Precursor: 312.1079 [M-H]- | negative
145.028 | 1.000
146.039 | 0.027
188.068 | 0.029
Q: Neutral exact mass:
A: 313.1150
Q: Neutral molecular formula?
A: C13H14F3N5O
Q: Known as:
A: N-methyl-2-(5-methyl-1H-1,2,3,4-tetrazol-1-yl)-N-{[3-(trifluoromethyl)phenyl]methyl}acetamide
Q: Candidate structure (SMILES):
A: C(C(=O)N(C)Cc1cccc(C(F)(F)F)c1)n1nnnc1C
Q: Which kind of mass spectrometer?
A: Bruker timsTOF Pro 2
Q: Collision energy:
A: 20 eV
Q: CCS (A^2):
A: 170.4
